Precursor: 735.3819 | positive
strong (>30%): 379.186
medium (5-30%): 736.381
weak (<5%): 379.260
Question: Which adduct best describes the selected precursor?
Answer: [2M+Na]+
Question: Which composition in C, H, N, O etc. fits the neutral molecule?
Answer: C18H24N6O2
Question: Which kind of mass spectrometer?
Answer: Bruker timsTOF Pro 2
Question: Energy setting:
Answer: 20 eV
Question: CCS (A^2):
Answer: 271.4
